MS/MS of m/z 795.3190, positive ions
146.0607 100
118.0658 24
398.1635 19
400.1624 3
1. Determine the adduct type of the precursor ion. [2M+H]+
2. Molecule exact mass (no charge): 397.1557
3. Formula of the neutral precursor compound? C22H24ClN3O2
4. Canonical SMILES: CC1CCCCN1C(=O)c1ccc(NC(=O)C2(c3ccccn3)CC2)cc1Cl
5. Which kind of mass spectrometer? Bruker timsTOF Pro 2
6. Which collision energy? 60 eV
7. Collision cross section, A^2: 284.6
